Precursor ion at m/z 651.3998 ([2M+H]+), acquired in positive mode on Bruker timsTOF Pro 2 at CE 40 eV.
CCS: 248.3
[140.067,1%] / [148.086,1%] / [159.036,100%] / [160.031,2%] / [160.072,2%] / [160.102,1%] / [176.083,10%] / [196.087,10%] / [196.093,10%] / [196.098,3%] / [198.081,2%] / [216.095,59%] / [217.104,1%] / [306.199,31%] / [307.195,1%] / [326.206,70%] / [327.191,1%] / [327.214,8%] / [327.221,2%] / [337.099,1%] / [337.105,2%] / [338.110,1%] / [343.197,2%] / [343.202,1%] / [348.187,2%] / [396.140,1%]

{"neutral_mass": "325.1966", "formula": "C17H25F2N3O", "name": "N-cyclopropyl-5-(difluoromethyl)-N-(4-ethylcyclohexyl)-1-methyl-1H-pyrazole-4-carboxamide", "smiles": "CCC1CCC(N(C(=O)c2cnn(C)c2C(F)F)C2CC2)CC1"}
